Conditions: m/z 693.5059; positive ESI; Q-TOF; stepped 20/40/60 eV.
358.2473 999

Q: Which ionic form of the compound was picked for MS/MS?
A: [2M+Na]+
Q: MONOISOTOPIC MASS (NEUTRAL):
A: 335.2573
Q: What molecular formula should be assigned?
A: C19H33N3O2
Q: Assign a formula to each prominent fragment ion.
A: 358.2473 C19H33N3NaO2+
